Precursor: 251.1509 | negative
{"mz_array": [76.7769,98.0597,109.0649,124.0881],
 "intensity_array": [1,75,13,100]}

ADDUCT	[M-H]-
NEUTRAL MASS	252.1586
FORMULA	C12H20N4O2
FRAGMENTS	124.0881 C6H10N3-; 98.0597 C5H8NO-
RDBE	5
GROUPS	alcohol; urea; pyrrolidine; pyrazole
SMILES	CCc1cc(NC(=O)N2CCC(CO)C2)n(C)n1
INSTRUMENT	Bruker timsTOF Pro 2
COLLISION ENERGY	40 eV
CCS	186.5
